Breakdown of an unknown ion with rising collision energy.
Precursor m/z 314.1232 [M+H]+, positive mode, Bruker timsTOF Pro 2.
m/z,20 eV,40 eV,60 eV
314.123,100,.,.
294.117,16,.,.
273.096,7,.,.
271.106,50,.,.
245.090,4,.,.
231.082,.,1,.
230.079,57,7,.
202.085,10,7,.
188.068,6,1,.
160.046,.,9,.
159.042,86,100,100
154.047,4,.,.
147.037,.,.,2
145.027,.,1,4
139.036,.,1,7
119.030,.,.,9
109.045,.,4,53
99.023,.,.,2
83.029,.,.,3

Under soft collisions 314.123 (C13H15F3N5O+) leads; under hard collisions 159.042 (C8H6F3+) leads.
- Fragmentation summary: 294.117 C13H14F2N5O+, 230.079 C11H11F3NO+, 159.042 C8H6F3+, 109.045 C7H6F+
- MolecularFormula: C13H14F3N5O
- Report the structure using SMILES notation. C(=O)(Cn1nnnc1C)N(C)Cc1cccc(C(F)(F)F)c1
